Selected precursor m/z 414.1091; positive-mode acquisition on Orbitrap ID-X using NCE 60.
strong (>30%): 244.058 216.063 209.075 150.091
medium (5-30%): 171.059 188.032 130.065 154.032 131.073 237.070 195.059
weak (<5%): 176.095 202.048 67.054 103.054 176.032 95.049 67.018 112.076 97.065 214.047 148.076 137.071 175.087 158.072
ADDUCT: [M+H]+
FORMULA: C18H18F3N3O3S
SMILES: c1c(C(C)C)nc2n(c1=O)C(CC(=O)Nc1ccc(OC(F)(F)F)cc1)CS2
